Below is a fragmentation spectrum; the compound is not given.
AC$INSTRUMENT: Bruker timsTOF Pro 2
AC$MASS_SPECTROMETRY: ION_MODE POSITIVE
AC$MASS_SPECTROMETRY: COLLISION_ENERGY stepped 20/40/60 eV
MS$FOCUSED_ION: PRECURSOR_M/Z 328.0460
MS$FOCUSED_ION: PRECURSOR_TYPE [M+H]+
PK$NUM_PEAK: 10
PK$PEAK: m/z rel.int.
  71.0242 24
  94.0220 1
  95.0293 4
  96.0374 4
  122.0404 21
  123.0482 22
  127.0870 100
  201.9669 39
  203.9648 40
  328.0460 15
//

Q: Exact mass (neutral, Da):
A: 327.0383
Q: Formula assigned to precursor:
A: C13H16BrFN3O+
Q: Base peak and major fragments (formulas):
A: 201.9669 C7H6BrFN+, 127.0870 C6H11N2O+, 123.0482 C7H6FN+, 122.0404 C7H5FN+, 71.0242 C2H3N2O+
Q: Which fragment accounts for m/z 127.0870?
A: C6H11N2O+
Q: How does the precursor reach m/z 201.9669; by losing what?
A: C6H10N2O
Q: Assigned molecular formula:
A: C13H15BrFN3O
Q: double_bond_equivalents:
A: 7
Q: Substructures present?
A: aniline nitrogen, benzene ring, aryl fluoride, aryl bromide
Q: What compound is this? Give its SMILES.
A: CC(C)(C)c1nnc(CNc2cc(F)cc(Br)c2)o1
